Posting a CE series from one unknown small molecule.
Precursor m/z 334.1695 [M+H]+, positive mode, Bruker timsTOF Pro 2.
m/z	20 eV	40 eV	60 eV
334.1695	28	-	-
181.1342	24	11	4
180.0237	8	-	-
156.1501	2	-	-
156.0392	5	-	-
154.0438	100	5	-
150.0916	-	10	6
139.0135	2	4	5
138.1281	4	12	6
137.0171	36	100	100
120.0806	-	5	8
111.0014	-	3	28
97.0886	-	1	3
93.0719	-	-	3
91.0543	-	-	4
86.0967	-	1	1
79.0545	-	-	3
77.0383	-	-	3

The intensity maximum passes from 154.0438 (C6H8N3S+) at low energy to 137.0171 (C6H5N2S+) at high energy.
- Major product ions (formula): 181.1342 C10H17N2O+, 154.0438 C6H8N3S+, 138.1281 C9H16N+, 137.0171 C6H5N2S+
- What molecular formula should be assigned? C16H23N5OS
- State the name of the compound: 3-({imidazo[2,1-b][1,3]thiazol-6-yl}methyl)-1-{9-methyl-9-azabicyclo[3.3.1]nonan-3-yl}urea
- Inferred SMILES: CN1C2CCCC1CC(NC(=O)NCc1cn3ccsc3n1)C2
